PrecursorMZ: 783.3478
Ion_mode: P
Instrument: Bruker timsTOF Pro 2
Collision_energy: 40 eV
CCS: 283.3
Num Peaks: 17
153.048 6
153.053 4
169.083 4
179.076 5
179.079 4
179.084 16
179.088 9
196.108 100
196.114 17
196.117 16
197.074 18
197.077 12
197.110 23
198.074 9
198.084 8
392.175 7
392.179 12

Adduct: [2M+H]+. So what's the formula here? C20H23F2N3O3. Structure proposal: C1(C)Cc2c(C(=O)NC3(c4ccc(F)cc4F)CCOCC3)n[nH]c2C(C)O1.
